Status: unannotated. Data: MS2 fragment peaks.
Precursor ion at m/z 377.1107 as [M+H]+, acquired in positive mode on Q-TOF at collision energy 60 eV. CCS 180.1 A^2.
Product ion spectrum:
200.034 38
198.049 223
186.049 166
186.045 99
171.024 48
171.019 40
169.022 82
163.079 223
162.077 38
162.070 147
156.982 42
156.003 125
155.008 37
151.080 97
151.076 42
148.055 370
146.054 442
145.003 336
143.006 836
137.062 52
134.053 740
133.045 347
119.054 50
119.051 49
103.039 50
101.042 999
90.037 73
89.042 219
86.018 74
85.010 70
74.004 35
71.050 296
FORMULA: C16H22ClFN2O3S
SMILES: CSCC(CCO)NC(=O)NC1CCOC1c1ccc(Cl)c(F)c1
